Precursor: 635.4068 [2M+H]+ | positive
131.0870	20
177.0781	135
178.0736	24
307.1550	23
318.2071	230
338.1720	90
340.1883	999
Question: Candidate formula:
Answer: C19H27NO3
Question: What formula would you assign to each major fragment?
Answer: 318.2071 C19H28NO3+
Question: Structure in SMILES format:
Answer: C(=O)(O)CC1CCCN(C(=O)CCc2ccc(C)cc2C)CC1
Question: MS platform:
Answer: Bruker timsTOF Pro 2
Question: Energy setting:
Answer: 40 eV
Question: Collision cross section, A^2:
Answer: 240.6
